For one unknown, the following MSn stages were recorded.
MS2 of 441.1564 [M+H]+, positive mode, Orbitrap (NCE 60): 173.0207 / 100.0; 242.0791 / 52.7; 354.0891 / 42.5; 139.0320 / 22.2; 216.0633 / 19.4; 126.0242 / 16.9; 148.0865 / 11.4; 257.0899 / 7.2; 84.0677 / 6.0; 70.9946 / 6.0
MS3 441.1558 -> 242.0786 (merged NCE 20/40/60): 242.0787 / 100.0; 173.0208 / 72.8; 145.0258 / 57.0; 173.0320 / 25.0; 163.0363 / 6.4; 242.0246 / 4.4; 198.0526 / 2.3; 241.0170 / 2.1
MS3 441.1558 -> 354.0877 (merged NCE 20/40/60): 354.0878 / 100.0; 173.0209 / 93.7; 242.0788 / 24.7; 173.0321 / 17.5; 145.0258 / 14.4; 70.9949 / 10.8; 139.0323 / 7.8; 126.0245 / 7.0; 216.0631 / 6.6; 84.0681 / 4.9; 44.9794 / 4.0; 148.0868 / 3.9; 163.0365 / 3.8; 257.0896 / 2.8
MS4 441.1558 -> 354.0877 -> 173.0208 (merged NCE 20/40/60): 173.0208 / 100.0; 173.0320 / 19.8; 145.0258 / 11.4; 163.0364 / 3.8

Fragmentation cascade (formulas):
C20H24F3N4O2S+ -(C8H13N3OS)-> C12H11F3NO+
C20H24F3N4O2S+ -(C4H9NO)-> C16H15F3N3OS+ -(C8H11N3S)-> C8H4F3O+
FORMULA: C20H23F3N4O2S
SMILES: O=C(c1cccc(C(F)(F)F)c1)N1CCN(c2nc(CN3CCOCC3)cs2)CC1
NAME: 4-[(2-{4-[3-(TRIFLUOROMETHYL)BENZOYL]PIPERAZIN-1-YL}-1,3-THIAZOL-4-YL)METHYL]MORPHOLINE
